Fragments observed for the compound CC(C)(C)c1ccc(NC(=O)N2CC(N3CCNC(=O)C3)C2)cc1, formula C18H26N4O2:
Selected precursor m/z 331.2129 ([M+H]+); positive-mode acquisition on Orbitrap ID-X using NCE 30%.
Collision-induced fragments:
154.097  100 <C7H12N3O+>,
128.118  30 <C6H14N3+>,
176.107  28 <C11H14NO+>,
139.086  22 <C7H11N2O+>,
85.076  19 <C4H9N2+>,
111.092  17 <C6H11N2+>,
113.071  15 <C5H9N2O+>,
331.212  12 <C18H27N4O2+>
